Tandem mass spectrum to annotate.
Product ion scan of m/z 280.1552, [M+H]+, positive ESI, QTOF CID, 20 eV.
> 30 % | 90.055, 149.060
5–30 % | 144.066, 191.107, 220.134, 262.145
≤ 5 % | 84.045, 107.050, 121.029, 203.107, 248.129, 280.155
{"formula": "C15H21NO4", "smiles": "N(CC(=O)OC)C(=O)CCOc1ccc(C(C)C)cc1", "name": "methyl 2-{3-[4-(propan-2-yl)phenoxy]propanamido}acetate"}
